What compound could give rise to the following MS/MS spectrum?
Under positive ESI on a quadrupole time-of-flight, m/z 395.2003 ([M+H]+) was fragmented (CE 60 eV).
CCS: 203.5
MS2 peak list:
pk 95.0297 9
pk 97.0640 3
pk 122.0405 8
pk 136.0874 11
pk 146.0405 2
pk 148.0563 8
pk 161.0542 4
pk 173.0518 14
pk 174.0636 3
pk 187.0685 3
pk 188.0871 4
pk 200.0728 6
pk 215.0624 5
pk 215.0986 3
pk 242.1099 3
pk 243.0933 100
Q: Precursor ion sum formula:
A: C21H24FN6O+
Q: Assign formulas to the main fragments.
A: 243.0933 C14H12FN2O+; 215.0624 C12H8FN2O+; 173.0518 C10H6FN2+; 136.0874 C7H10N3+; 95.0297 C6H4F+
Q: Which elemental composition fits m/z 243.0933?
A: C14H12FN2O+
Q: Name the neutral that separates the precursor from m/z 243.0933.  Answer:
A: C7H12N4
Q: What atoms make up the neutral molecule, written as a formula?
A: C21H23FN6O
Q: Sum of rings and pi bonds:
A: 13
Q: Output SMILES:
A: Cc1nnc2n1CC(NC(=O)c1nn(-c3cccc(F)c3)c3c1CCCC3)CC2
